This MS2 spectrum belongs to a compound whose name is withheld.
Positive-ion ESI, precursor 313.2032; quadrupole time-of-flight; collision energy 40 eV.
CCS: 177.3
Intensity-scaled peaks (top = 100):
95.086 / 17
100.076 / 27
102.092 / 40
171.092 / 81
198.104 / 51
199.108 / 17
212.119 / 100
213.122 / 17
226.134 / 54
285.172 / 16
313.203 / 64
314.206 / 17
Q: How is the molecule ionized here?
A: [M+H]+
Q: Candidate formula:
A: C18H24N4O
Q: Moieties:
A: alcohol, tertiary amine, aniline nitrogen, benzene ring, pyrimidine
Q: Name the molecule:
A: 2-[4-(2-benzylpyrimidin-4-yl)-1,4-diazepan-1-yl]ethan-1-ol
Q: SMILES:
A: OCCN1CCCN(c2ccnc(Cc3ccccc3)n2)CC1
